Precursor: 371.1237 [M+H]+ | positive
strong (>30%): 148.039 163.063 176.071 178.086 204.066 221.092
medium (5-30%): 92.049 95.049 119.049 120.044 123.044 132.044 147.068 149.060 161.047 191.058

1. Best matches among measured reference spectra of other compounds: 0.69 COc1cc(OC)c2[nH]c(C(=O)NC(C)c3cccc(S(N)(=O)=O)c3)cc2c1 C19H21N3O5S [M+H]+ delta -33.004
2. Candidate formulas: C19H18N2O6 (-0.2 ppm), C13H19FN8S2 (+1.6 ppm), C11H16FN10O2P (-4.1 ppm); 61 CHNOPSFCl formulas within 5 ppm
3. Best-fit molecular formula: C19H18N2O6
4. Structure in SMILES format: COc1ccc(OC)c2[nH]c(C(=O)NC(C(=O)O)c3ccc(O)cc3)cc12
5. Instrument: Orbitrap ID-X, MSn scans merged into one pseudo-MS2
6. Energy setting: NCE 15/20/40/60 merged
